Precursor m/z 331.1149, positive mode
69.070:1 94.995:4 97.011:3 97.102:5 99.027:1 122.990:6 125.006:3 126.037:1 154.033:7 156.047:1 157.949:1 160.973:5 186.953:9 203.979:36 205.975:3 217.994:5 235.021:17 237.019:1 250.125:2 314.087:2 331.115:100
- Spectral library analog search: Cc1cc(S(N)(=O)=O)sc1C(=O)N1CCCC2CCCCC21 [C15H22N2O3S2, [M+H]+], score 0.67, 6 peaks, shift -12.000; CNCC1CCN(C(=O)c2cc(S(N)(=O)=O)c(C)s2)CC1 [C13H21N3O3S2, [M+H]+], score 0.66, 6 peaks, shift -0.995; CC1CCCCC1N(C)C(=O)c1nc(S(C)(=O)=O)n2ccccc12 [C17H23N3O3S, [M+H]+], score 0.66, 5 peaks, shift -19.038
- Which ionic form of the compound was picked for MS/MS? [M+H]+
- Possible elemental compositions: C12H22ClF2N2O2P (+0.2 ppm), C14H22N2O3S2 (+1.3 ppm), C25H14O (+9.6 ppm), C14H15ClN8 (-9.7 ppm); 71 CHNOPSFCl formulas within 10 ppm
- Best-fit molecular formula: C14H22N2O3S2
- Give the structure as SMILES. Cc1cc(S(N)(=O)=O)sc1C(=O)N(C)CC1CCCCC1
- Which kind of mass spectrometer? Bruker timsTOF Pro 2
- Which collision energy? 20/40/60 eV combined
- Collision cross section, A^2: 179.6
